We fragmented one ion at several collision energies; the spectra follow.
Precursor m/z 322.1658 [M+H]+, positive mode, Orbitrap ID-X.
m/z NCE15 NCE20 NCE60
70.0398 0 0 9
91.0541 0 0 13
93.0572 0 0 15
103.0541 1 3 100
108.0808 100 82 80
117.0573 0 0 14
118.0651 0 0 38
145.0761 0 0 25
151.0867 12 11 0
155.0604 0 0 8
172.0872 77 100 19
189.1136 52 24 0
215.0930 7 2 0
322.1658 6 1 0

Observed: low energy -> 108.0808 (C7H10N+) base peak; high energy -> 103.0541 (C8H7+) base peak.
Formula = C18H19N5O
Smiles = Cc1cccc(NC(=O)NC(Cn2nccn2)c2ccccc2)c1
